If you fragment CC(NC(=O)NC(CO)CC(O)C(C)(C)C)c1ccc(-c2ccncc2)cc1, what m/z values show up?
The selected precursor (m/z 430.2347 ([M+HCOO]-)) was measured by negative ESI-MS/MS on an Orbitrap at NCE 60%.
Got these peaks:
# TALL (over 30%)
44.9977
# MEDIUM (5 to 30%)
142.1231 [C8H16NO-], 154.0656 [C11H8N-], 41.9981 [CNO-], 160.1337 [C8H18NO2-]
# SHORT (up to 5%)
56.0501 [C3H6N-], 72.0450 [C3H6NO-], 140.1075 [C8H14NO-], 99.0810 [C6H11O-], 58.0294 [C2H4NO-]
